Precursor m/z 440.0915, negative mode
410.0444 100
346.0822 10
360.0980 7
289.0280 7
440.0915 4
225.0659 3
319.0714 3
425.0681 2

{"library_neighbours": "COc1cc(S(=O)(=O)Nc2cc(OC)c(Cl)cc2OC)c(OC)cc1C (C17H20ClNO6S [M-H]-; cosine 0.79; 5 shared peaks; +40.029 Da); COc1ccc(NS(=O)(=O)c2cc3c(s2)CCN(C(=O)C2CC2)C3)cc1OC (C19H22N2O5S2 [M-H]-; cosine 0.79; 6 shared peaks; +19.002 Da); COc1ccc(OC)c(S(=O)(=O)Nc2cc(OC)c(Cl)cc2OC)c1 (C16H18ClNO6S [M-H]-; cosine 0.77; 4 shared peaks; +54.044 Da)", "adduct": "[M-H]-", "neutral_mass": "441.0995", "candidate_formulas": "C22H12FN7O3 (+0.5 ppm), C21H19N3O6S (-1.5 ppm), C14H24F4NO6PS (-2.3 ppm); 135 CHNOPSFCl formulas within 5 ppm", "formula": "C21H19N3O6S", "fragments": "410.0444 C19H12N3O6S-, 289.0280 C13H9N2O4S-", "rdbe": "14", "smiles": "COc1ccc(OC)c(NS(=O)(=O)c2ccc3c(c2)C(=O)N(C)c2ncccc2O3)c1", "instrument": "Orbitrap ID-X", "collision_energy": "45% (normalized)"}
